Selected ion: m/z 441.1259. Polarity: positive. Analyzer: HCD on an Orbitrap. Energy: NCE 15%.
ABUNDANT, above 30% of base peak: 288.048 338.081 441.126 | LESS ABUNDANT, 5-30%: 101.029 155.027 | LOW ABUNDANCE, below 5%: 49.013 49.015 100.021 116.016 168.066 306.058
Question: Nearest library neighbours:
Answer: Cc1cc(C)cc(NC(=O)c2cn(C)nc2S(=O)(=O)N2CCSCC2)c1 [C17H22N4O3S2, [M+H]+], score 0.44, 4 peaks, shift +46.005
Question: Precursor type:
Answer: [M+H]+
Question: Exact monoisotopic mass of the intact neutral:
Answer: 440.1188
Question: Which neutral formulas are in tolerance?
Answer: C18H24N4O5S2 (-0.4 ppm), C16H26FN2O7PS (+0.9 ppm), C25H22ClFO4 (-1.0 ppm), C13H16F4N8O5 (+1.5 ppm), C10H21Cl2F3N10O2 (+1.8 ppm); 149 CHNOPSFCl formulas within 5 ppm
Question: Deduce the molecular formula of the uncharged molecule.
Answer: C18H24N4O5S2
Question: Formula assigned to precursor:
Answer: C18H25N4O5S2+
Question: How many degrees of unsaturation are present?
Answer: 9
Question: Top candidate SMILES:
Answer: CCn1cc(C(=O)Nc2cc(OC)cc(OC)c2)c(S(=O)(=O)N2CCSCC2)n1
Question: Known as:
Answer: N-(3,5-DIMETHOXYPHENYL)-1-ETHYL-3-(THIOMORPHOLINE-4-SULFONYL)-1H-PYRAZOLE-4-CARBOXAMIDE
